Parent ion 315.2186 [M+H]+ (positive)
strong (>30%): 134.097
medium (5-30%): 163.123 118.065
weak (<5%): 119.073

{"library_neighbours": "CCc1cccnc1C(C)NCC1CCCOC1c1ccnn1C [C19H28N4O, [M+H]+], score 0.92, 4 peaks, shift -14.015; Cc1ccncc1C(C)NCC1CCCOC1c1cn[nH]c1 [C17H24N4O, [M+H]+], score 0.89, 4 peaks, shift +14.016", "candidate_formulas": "C18H26N4O (+2.1 ppm), C18H34S2 (+3.6 ppm), C13H26F4N4 (+6.2 ppm), C11H23FN10 (+7.0 ppm), C15H30N4OS (-8.6 ppm); 13 CHNOPSFCl formulas within 10 ppm", "formula": "C18H26N4O", "groups": "secondary amine; pyridine; pyrazole", "smiles": "Cn1cc(C2OCCC2CNC(C)c2ncccc2CC)cn1", "instrument": "Bruker timsTOF Pro 2", "collision_energy": "40 eV", "ccs": "178.4"}
